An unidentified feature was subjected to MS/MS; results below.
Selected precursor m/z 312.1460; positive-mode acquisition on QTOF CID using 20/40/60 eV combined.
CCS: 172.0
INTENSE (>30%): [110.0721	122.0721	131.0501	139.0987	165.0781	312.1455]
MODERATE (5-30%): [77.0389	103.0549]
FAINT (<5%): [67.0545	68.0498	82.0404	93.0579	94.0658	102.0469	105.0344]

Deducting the [M+H]+ adduct from the precursor gives 312.1460 - 1.0073 = 311.1387 Da.
Candidates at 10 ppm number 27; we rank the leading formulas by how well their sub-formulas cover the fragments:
C16H17N5O2 +1.6 ppm, 100%
C13H18FN5O3 -2.1 ppm, 100%
C16H25NOS2 +3.1 ppm, 100%
C11H18ClN9 +4.4 ppm, 100%
C15H21NO6 +5.9 ppm, 100%
Fragment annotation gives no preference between C16H17N5O2 and C11H18ClN9; C16H17N5O2 is the formula (+1.6 ppm, RDBE 11).
Fragment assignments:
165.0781 C7H9N4O+, loss of C9H9NO
139.0987 C6H11N4+, loss of C10H7NO2
131.0501 C9H7O+, loss of C7H11N5O
122.0721 C6H8N3+, loss of C10H10N2O2
110.0721 C5H8N3+, loss of C11H10N2O2
103.0549 C8H7+, loss of C8H11N5O2
77.0389 C6H5+, loss of C10H13N5O2; phenyl
Which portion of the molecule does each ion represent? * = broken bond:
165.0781 *C(=O)NCc1nnc2n1CCC2
139.0987 *NCc1nnc2n1CCC2
131.0501 *Cc1cc2ccccc2o1
122.0721 *Cc1nnc2n1CCC2
Result: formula C16H17N5O2, SMILES c1c(CNC(=O)NCc2nnc3n2CCC3)oc2ccccc12
